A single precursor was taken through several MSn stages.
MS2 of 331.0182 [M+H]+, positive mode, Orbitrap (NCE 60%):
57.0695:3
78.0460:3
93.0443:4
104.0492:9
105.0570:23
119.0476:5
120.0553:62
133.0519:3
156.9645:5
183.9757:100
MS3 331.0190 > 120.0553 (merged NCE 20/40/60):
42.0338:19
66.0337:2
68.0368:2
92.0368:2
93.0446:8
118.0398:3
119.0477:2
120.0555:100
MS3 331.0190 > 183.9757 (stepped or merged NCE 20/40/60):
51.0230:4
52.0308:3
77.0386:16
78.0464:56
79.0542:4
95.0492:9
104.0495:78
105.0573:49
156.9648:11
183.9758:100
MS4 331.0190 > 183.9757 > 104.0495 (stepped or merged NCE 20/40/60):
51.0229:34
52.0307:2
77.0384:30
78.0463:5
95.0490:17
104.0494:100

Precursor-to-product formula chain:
C14H12BrN4O+ -(C8H6BrNO)-> C6H6N3+
C14H12BrN4O+ -(C7H5N3O)-> C7H7BrN+ -(BrH)-> C7H6N+
Q: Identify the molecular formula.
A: C14H11BrN4O
Q: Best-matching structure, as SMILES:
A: n1c(C(=O)Nc2ccc(C)cc2Br)ccc2nccn12
